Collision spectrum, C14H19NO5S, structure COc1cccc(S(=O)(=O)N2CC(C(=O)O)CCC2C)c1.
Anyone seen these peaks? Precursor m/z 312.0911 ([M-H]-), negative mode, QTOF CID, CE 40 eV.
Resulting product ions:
LOW ABUNDANCE | 106.043 107.039 123.045
LESS ABUNDANT | 63.963 107.051 109.030 156.997 198.023
ABUNDANT | 171.012 186.023 212.039 268.101
